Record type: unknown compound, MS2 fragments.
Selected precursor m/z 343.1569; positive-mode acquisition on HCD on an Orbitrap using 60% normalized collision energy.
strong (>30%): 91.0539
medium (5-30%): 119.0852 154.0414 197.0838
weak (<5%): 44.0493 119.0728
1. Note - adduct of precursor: [M+H]+
2. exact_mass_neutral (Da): 342.1499
3. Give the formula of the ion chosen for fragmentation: C20H24ClN2O+
4. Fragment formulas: 197.0838 C10H14ClN2+, 154.0414 C8H9ClN+, 119.0852 C9H11+, 91.0539 C7H7+
5. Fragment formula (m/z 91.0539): C7H7+
6. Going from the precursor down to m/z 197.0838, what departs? C10H10O
7. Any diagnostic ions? 91.0539 = benzyl/tropylium
8. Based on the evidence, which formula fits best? C20H23ClN2O
9. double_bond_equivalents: 10
10. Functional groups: amide, aniline nitrogen, benzene ring, piperazine, aryl chloride
11. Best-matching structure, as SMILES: CCC(C(=O)N1CCN(c2cccc(Cl)c2)CC1)c1ccccc1
12. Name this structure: 1-[4-(3-chlorophenyl)piperazin-1-yl]-2-phenylbutan-1-one
